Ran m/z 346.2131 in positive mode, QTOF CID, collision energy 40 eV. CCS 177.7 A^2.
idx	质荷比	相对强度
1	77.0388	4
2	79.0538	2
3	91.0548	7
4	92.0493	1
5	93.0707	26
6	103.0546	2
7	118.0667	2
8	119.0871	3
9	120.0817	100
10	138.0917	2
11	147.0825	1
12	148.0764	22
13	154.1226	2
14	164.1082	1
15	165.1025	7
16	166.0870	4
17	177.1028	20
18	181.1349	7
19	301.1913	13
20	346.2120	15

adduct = [M+H]+
formula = C19H27N3O3
smiles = c1ccc(C(C)C)nc1C(=O)N1CCC(C2CCC(C(N)=O)O2)CC1
